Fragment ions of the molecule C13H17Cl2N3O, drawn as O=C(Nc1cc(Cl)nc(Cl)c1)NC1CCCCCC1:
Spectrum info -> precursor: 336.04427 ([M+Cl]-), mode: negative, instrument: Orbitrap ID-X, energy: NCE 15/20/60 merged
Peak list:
Big peaks, >30%:
300.06685 [C13H16Cl2N3O-] 160.96701 [C5H3Cl2N2-]
Mid-size peaks, 5-30%:
336.04411 89.01389 [C5HN2-]
